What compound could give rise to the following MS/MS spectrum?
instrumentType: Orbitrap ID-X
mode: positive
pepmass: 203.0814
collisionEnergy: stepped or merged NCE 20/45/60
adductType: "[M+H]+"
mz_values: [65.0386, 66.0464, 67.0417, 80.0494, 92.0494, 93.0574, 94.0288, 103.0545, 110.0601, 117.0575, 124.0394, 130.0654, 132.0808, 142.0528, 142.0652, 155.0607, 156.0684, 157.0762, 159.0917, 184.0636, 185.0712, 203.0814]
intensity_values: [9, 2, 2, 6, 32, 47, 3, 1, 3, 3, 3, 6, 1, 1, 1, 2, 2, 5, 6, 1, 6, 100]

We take [M+H]+, so the intact neutral weighs 203.0814 - 1.0073 = 202.0741 Da.
There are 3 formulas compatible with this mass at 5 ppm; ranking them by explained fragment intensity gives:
C11H10N2O2 -0.5 ppm, 100%
C6H11ClN6 +3.7 ppm, 69%
C8H14ClF3 +2.5 ppm, 0%
Fragment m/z 159.0917 (C10H11N2+) is derivable from C11H10N2O2 only; C6H11ClN6 lacks the atoms for it.
The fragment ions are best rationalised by C11H10N2O2 (delta -0.5 ppm, RDBE 8).
Diagnostic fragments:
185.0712 C11H9N2O+, loss of water (H2O)
159.0917 C10H11N2+, loss of carbon dioxide (CO2)
157.0762 C10H9N2+, loss of formic acid (or H2O + CO) (CH2O2)
93.0574 C6H7N+, loss of C5H4NO2
92.0494 C6H6N+, loss of C5H5NO2
80.0494 C5H6N+, loss of C6H5NO2
65.0386 C5H5+, loss of C6H6N2O2
Proposed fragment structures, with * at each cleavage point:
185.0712 *C(=O)c1cccn1Cc1cccnc1
159.0917 *c1cccn1Cc1cccnc1
157.0762 *c1cccn1Cc1cccnc1
93.0574 *Cc1cccnc1
Annotated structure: 1-(pyridin-3-ylmethyl)-1H-pyrrole-2-carboxylic acid (C11H10N2O2), O=C(O)c1cccn1Cc1cccnc1
